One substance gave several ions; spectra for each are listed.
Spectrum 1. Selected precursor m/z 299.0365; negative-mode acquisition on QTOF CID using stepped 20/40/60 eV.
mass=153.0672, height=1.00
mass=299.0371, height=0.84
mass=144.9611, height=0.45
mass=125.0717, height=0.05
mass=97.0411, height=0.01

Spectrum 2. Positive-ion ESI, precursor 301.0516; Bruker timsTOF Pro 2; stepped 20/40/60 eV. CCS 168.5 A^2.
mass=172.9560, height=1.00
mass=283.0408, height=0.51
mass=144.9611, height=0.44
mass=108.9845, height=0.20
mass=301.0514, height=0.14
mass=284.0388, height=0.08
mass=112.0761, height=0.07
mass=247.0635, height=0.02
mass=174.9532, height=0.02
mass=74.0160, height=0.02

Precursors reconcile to 300.0438 from 299.0365 as [M-H]-; 300.0443 from 301.0516 as [M+H]+.
formula: C13H14Cl2N2O2
fragments: from the [M-H]- precursor, 153.0672 C7H9N2O2-, 144.9611 C6H3Cl2-, 125.0717 C6H9N2O-
smiles: O=C1CCCC(CNC(=O)c2cccc(Cl)c2Cl)N1
